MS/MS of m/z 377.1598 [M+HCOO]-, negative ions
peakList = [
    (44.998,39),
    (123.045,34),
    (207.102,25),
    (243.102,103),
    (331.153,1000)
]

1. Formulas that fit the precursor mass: C12H21FN6O4 (+2.3 ppm), C19H24O5 (-2.3 ppm), C10H26FN4O5P (-2.7 ppm), C9H26Cl2N8O (+2.8 ppm), C12H24N6O3S (-4.4 ppm); 19 CHNOPSFCl formulas within 5 ppm
2. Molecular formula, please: C19H24O5
3. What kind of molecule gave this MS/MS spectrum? Diphenylethers
4. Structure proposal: Cc1cc(O)cc(Oc2cc(C)c(CC(O)C(C)(C)O)c(O)c2)c1
5. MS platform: Orbitrap ID-X
6. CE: NCE 20%
